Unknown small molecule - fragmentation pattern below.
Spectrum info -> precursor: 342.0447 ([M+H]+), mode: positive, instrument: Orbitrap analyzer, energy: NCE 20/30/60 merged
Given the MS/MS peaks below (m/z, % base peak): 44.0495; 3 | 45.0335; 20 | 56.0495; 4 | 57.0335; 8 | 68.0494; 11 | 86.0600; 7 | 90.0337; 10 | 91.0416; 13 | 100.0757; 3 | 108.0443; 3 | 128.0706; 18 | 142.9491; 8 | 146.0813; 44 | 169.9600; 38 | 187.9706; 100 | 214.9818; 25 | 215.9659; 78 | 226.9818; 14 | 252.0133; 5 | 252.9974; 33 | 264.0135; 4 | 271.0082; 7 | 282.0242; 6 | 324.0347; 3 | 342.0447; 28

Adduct [M+H]+ -> M = 342.0447 - 1.0073 = 341.0374 Da
The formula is C13H16BrN3O3 (-0.2 ppm, RDBE 7).
Assigned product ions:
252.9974 C10H10BrN2O+, loss of C3H7NO2
226.9818 C8H8BrN2O+, loss of C5H9NO2
214.9818 C7H8BrN2O+, loss of C6H9NO2
169.9600 C6H5BrN+, loss of C7H12N2O3
128.0706 C6H10NO2+, loss of C7H7BrN2O
91.0416 C6H5N+, loss of C7H12BrN2O3
90.0337 C6H4N+, loss of C7H13BrN2O3
68.0494 C4H6N+, loss of C9H11BrN2O3
45.0335 C2H5O+, loss of C11H12BrN3O2
Result: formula C13H16BrN3O3, SMILES C(=O)(c1nc(C)ccc1Br)N1CC(NC(=O)COC)C1
